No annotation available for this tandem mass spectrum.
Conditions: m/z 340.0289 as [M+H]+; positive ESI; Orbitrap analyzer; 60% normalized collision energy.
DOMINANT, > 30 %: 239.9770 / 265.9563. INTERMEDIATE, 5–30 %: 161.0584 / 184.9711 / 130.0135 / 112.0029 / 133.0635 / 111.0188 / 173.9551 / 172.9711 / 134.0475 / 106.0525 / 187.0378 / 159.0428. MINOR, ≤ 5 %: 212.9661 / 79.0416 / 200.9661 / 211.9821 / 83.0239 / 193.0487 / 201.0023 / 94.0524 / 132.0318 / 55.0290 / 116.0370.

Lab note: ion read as [M+H]+, so M = 340.0289 - 1.0073 = 339.0216 Da.
The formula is C13H14BrN3O3 (-0.7 ppm, RDBE 8).
Explained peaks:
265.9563 C9H5BrN3O2+, loss of C4H10O
239.9770 C8H7BrN3O+, loss of C5H8O2
184.9711 C6H6BrN2+, loss of C7H9NO3
172.9711 C5H6BrN2+, loss of C8H9NO3
112.0029 C4H2NO3+, loss of C9H13BrN2
Portions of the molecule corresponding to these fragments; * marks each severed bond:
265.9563 *c1nc(C(=O)N(*)c2ccc(Br)cn2)co1
184.9711 *CN(*)c1ccc(Br)cn1
172.9711 *N(*)c1ccc(Br)cn1
112.0029 *Oc1nc(C(*)=O)co1
The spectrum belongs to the C13H14BrN3O3 compound CCOc1nc(C(=O)N(CC)c2ccc(Br)cn2)co1.
